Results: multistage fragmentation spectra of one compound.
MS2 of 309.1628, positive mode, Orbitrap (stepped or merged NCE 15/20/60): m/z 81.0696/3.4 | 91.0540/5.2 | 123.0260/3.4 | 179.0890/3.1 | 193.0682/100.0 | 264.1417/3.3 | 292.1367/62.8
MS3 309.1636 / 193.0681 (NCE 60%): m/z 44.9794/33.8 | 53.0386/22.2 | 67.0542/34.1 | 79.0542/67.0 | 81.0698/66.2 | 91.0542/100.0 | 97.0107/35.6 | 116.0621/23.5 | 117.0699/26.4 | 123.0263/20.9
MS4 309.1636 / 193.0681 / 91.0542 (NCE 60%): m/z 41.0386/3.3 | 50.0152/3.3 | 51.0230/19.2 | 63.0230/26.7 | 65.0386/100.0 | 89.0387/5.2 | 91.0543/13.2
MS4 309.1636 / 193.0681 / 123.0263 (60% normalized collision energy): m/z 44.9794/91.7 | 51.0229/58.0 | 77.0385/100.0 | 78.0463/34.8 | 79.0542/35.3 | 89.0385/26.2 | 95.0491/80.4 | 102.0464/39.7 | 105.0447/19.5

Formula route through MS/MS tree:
C16H25N2O2S+, minus C5H12N2O gives C11H13OS+, minus C4H6O gives C7H7S+
1. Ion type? [M+H]+
2. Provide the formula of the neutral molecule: C16H24N2O2S
3. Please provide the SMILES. CC(C)N(CC(N)=O)C(=O)c1csc(C2CCCCC2)c1
